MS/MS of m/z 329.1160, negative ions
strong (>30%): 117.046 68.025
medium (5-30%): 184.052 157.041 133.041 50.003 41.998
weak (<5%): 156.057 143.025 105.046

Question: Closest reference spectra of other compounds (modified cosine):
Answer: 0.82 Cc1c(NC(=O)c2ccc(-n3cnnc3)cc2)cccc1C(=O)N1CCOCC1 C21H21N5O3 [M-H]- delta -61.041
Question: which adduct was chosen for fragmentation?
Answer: [M-H]-
Question: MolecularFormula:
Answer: C18H14N6O
Question: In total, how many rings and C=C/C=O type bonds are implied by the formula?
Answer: 15
Question: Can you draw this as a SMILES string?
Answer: O=C(Nc1ccc(-n2ccnc2)cc1)c1ccc(-n2cnnc2)cc1
Question: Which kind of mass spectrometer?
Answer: Orbitrap ID-X
Question: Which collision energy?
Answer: NCE 60%
